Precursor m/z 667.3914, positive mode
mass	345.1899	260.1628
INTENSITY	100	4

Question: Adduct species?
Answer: [2M+Na]+
Question: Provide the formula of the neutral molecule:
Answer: C16H26N4O3
Question: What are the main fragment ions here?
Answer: 345.1899 C16H26N4NaO3+, 260.1628 C14H23NNaO2+
Question: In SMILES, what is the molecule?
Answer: CC1CCC(OCC(=O)N2CCC(O)(Cn3ccnn3)C2)CC1
Question: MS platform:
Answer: Bruker timsTOF Pro 2
Question: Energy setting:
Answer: stepped 20/40/60 eV
Question: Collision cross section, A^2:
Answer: 255.7
